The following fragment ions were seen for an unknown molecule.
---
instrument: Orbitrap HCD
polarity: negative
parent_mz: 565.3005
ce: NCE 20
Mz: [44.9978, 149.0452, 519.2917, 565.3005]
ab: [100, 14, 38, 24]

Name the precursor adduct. [M+HCOO]-. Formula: C29H44O8. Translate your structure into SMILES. C1CC2C(CCC3(C)C(C4=CC(=O)OC4)CCC23O)C2(C)CCC(OC3OC(C)C(O)C(O)C3O)CC12. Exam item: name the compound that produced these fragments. Evomonoside.
